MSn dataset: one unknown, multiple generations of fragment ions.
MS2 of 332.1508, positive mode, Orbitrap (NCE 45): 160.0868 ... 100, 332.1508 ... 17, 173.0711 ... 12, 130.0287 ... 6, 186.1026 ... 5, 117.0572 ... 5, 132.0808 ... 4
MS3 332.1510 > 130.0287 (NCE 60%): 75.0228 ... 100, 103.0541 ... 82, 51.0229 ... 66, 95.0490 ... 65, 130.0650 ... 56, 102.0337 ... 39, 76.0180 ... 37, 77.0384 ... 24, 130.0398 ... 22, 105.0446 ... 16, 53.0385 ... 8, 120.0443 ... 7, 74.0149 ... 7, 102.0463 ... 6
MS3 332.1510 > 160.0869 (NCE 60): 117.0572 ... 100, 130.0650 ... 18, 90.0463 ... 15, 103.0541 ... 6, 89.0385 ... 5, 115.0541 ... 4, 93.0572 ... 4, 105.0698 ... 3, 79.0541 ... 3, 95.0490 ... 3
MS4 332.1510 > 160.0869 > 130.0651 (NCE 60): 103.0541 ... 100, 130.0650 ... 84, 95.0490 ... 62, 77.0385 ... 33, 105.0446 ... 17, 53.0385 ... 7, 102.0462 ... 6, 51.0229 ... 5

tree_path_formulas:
C19H18N5O+ -(C11H14N4)-> C8H4NO+
C19H18N5O+ -(C10H8N2O)-> C9H10N3+ -(H2N2)-> C9H8N+
Adduct	[M+H]+
Formula	C19H17N5O
Smiles	Cc1cc(-c2ccncc2)nn1CCNC(=O)c1cccc(C#N)c1
